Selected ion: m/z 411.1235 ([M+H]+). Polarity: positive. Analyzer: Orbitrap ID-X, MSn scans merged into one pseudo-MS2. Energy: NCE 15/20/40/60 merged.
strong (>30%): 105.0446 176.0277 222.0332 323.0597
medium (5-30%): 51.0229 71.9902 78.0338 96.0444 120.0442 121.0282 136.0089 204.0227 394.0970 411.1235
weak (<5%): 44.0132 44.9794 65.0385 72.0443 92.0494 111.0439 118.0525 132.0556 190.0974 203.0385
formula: C19H18N6O3S
smiles: NC(=O)CCNC(=O)c1ccc(NC(=O)c2csc(Nc3ccccn3)n2)cc1
